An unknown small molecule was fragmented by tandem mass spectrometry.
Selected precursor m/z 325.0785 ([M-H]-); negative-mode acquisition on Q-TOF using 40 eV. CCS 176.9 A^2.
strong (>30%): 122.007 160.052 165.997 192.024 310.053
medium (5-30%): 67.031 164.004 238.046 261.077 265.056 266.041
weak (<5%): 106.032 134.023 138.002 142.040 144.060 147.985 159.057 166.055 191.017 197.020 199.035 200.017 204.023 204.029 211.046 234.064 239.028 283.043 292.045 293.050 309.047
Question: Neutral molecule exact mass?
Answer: 326.0837
Question: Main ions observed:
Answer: 310.053 C15H10N4O2S-, 165.997 C7H4NO2S-, 122.007 C6H4NS-
Question: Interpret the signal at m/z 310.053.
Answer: C15H10N4O2S-
Question: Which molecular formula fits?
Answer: C16H14N4O2S
Question: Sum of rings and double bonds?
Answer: 12
Question: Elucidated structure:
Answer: CS(=O)c1ccccc1NC(=O)c1cc(-n2cccn2)ccn1
Question: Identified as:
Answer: N-(2-methanesulfinylphenyl)-4-(1H-pyrazol-1-yl)pyridine-2-carboxamide
